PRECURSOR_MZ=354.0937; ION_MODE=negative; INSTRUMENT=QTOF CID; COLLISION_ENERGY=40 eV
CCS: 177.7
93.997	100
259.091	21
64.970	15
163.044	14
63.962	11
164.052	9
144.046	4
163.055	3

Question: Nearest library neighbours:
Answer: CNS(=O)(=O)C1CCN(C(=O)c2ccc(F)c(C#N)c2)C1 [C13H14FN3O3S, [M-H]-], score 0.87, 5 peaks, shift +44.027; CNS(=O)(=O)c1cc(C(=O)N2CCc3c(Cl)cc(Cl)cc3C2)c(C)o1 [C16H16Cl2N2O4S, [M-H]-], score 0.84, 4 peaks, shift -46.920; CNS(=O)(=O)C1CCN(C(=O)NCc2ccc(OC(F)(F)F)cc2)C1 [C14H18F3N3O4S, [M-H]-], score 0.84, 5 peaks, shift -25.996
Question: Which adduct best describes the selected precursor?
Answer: [M-H]-
Question: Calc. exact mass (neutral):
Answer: 355.1002
Question: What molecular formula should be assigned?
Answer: C15H18FN3O4S
Question: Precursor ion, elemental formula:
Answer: C15H17FN3O4S-
Question: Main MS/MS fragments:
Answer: 164.052 C9H7FNO-, 93.997 CH4NO2S-, 64.970 HO2S-, 63.962 O2S-
Question: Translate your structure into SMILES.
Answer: CNS(=O)(=O)C1CCN(C(=O)c2cc3c(cc2F)NC(=O)CC3)C1
Question: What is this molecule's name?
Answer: 1-(7-fluoro-2-oxo-1,2,3,4-tetrahydroquinoline-6-carbonyl)-N-methylpyrrolidine-3-sulfonamide
